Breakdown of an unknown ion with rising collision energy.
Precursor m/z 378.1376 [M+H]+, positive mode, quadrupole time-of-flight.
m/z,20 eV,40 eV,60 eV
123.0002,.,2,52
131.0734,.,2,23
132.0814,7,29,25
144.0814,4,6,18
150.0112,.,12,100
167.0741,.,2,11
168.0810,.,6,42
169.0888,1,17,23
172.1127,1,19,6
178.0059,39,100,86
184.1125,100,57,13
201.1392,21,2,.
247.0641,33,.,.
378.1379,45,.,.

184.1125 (C13H14N+) dominates at low energy and 150.0112 (C8H5ClN+) at high energy.
Fragments: 247.0641 C13H12ClN2O+; 201.1392 C13H17N2+; 184.1125 C13H14N+; 178.0059 C9H5ClNO+; 172.1127 C12H14N+; 169.0888 C12H11N+; 168.0810 C12H10N+; 167.0741 C12H9N+
Formula: C22H20ClN3O
Smiles: Cn1cc(C2CCN(C(=O)c3[nH]c4ccccc4c3Cl)C2)c2ccccc21
